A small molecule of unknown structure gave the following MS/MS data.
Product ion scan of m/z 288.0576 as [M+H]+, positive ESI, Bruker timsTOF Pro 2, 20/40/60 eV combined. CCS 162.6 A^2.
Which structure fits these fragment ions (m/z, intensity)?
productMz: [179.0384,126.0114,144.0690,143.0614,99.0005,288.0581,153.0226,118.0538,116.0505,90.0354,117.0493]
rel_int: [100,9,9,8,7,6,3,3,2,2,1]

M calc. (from [M+H]+): 288.0576 - 1.0073 = 287.0503 Da
formula_candidates=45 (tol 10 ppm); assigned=C11H14ClN3O2S; error=+2.8 ppm; rdbe=6
Explaining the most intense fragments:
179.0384 C9H8ClN2+, loss of C2H7NO2S
153.0226 C7H6ClN2+, loss of C4H9NO2S
144.0690 C9H8N2+, loss of C2H7ClNO2S
Give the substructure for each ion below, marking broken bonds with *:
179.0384 *C(C)c1nc2cc(Cl)ccc2[nH]1
153.0226 *c1nc2cc(Cl)ccc2[nH]1
144.0690 *c1ccc2[nH]c(C(*)C)nc2c1
Conclusion: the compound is CC(c1nc2cc(Cl)ccc2[nH]1)N(C)S(C)(=O)=O, formula C11H14ClN3O2S.
